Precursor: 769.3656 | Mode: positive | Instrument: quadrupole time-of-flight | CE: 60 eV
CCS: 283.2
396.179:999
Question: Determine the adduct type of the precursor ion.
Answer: [2M+Na]+
Question: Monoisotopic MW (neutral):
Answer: 373.1889
Question: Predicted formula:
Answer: C21H27NO5
Question: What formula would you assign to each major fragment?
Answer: 396.179 C21H27NNaO5+
